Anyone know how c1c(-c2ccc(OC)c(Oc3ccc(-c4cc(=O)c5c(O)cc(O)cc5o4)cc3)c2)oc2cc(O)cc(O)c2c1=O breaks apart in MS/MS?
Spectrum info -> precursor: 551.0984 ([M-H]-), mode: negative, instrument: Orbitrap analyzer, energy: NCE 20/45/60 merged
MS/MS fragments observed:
strong (>30%): 255.029 536.073 551.096
medium (5-30%): 151.003 283.024 468.083 483.107 535.066
weak (<5%): 107.014 252.042 268.037 269.044 385.070 467.076 507.107 519.071
